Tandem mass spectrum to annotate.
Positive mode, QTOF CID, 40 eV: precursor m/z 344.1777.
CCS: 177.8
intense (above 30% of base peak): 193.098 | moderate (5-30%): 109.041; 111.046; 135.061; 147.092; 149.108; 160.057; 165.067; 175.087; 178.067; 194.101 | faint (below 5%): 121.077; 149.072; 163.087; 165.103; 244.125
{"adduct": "[M+H]+", "formula": "C19H22FN3O2", "smiles": "Cn1ccnc1C1OCCCC1C(=O)N1CCc2cc(F)ccc2C1"}
